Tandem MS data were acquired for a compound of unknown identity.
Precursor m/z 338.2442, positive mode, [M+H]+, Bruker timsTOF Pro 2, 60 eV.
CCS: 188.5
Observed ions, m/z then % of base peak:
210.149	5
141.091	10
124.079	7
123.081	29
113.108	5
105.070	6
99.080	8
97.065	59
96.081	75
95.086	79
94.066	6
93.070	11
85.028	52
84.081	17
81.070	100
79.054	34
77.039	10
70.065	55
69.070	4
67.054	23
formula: C18H31N3O3
smiles: O=C(CCC1CCCCO1)NC1CCN(CC(=O)NC2CC2)CC1
